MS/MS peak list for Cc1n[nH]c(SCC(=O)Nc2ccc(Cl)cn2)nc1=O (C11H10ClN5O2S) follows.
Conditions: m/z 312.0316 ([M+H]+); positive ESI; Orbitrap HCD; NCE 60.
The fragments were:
strong (>30%): 141.0213 129.0213 169.0163 69.0446
medium (5-30%): 130.0053 156.0225 184.0176 42.0338
weak (<5%): 114.0104 155.0005 128.0276 99.0010 93.0445 124.0868
